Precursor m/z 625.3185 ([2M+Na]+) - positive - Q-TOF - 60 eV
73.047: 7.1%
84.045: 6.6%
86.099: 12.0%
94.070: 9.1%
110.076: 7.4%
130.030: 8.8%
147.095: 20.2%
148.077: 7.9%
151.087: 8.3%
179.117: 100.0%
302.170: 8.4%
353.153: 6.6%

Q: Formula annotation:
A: C14H19N7O
Q: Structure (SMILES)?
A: O=C(NCC1CC1)C1CCCN(c2ccc3nnnn3n2)C1
